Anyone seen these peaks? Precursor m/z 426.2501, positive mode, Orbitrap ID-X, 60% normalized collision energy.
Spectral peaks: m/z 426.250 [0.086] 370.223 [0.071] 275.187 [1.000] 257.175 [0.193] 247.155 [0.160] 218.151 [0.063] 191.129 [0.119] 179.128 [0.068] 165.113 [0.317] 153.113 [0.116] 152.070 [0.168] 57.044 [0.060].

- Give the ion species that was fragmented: [M+H]+
- Formula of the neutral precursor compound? C23H31N5O3
- Connectivity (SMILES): CCCNc1cc(N2CCC(CCC(=O)Nc3ccc4c(c3)OCCO4)CC2)ncn1
